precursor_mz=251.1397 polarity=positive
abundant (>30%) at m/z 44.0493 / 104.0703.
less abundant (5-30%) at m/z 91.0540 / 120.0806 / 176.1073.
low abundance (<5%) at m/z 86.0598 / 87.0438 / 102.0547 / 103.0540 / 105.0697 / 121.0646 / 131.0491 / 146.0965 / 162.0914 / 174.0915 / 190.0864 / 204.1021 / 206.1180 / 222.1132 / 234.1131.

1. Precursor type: [M+H]+
2. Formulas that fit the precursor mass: C10H19FN2O4 (-1.8 ppm), C13H18N2O3 (+2.7 ppm), C11H20F2N2S (+3.6 ppm), C11H23O4P (-3.9 ppm); 5 CHNOPSFCl formulas within 5 ppm
3. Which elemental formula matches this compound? C13H18N2O3
4. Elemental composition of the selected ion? C13H19N2O3+
5. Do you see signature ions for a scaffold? 91.0540 = benzyl/tropylium
6. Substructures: ester; amide; methoxy; primary amine; benzene ring
7. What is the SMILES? NCC(C(=O)NC(C)C(=O)OC)c1ccccc1
8. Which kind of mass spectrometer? Orbitrap ID-X
9. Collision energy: NCE 30
